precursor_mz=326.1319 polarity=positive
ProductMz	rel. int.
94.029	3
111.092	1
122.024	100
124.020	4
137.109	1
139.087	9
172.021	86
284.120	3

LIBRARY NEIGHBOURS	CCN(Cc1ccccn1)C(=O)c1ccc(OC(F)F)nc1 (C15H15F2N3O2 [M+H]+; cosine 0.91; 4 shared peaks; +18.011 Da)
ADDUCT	[M+H]+
CANDIDATE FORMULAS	C10H21ClFN7S (-1.7 ppm), C15H17F2N3O3 (+2.5 ppm), C13H19F4N3S (+3.2 ppm), C16H24NO2PS (-5.9 ppm); 46 CHNOPSFCl formulas within 10 ppm
FORMULA	C15H17F2N3O3
NAME	1-[(3aR,6aS)-5-[6-(difluoromethoxy)pyridine-3-carbonyl]-octahydropyrrolo[3,4-c]pyrrol-2-yl]ethan-1-one
SMILES	c1cc(OC(F)F)ncc1C(=O)N1CC2CN(C(C)=O)CC2C1
INSTRUMENT	Bruker timsTOF Pro 2
COLLISION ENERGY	40 eV
CCS	170.6
